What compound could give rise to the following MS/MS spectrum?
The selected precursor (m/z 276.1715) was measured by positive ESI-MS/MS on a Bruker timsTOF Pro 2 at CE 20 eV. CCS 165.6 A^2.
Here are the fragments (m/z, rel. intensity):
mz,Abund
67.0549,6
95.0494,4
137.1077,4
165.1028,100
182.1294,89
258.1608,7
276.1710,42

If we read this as [M+H]+, the neutral should be 276.1715 - 1.0073 = 275.1642 Da.
With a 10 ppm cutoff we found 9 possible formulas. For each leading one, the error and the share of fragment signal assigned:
C12H22FN3O3 -1.1 ppm, 49%
C15H21N3O2 +3.1 ppm, 100%
C10H22ClN7 +6.2 ppm, 53%
C8H18FN9O +8.7 ppm, 97%
We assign C15H21N3O2, which fits the MS/MS peaks best (+3.1 ppm; RDBE = 7).
Peak-by-peak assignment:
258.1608 C15H20N3O+, loss of water (H2O)
182.1294 C9H16N3O+, loss of C6H6O
165.1028 C9H13N2O+, loss of C6H9NO
137.1077 C8H13N2+, loss of C7H9NO2
95.0494 C6H7O+, loss of C9H15N3O
67.0549 C5H7+, loss of C10H15N3O2
Hence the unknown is CCc1n[nH]c(=O)c(CNC(=O)C2CC=CC2)c1CC, corresponding to C15H21N3O2.
